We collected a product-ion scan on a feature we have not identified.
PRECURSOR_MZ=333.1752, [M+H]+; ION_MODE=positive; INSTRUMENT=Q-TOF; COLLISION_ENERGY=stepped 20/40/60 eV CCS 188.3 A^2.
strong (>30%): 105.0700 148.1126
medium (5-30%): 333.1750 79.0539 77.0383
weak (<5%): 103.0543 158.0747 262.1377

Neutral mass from [M+H]+: 333.1752 - 1.0073 = 332.1679 Da.
Accurate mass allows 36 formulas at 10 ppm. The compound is C17H24N4OS (+2.5 ppm, 8 rings plus double bonds).
Working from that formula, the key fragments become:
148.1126 C10H14N+, loss of C7H11N3OS
105.0700 C8H9+, loss of C9H16N4OS
103.0543 C8H7+, loss of C9H18N4OS
79.0539 C6H7+, loss of C11H18N4OS
77.0383 C6H5+, loss of C11H20N4OS; phenyl
Cleaved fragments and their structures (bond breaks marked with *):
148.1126 *CN(C)Cc1cccc(C)c1
105.0700 *Cc1cccc(C)c1
103.0543 *Cc1cccc(C)c1
79.0539 *c1cccc(*)c1
Correct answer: N(C(=O)CN(C)Cc1cccc(C)c1)c1nnc(CC(C)C)s1 with formula C17H24N4OS
